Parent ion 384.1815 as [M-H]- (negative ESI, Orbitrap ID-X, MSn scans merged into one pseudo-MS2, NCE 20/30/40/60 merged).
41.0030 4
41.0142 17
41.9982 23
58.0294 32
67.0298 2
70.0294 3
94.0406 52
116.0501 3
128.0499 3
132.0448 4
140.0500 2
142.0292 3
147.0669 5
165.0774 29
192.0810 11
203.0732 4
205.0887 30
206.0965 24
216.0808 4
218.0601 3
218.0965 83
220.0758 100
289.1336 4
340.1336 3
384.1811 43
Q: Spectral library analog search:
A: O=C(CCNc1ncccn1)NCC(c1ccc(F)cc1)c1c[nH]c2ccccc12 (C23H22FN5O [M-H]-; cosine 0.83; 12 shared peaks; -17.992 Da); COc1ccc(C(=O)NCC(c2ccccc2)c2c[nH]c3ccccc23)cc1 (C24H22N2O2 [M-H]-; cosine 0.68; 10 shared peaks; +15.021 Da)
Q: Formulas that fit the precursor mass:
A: C20H29F2NO2S (+0.2 ppm), C23H31NS2 (-2.6 ppm), C23H23N5O (-3.9 ppm); 29 CHNOPSFCl formulas within 5 ppm
Q: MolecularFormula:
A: C23H23N5O
Q: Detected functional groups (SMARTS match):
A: amide, benzene ring, indole, pyrimidine
Q: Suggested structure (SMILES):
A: O=C(CCNc1ncccn1)NCC(c1ccccc1)c1c[nH]c2ccccc12
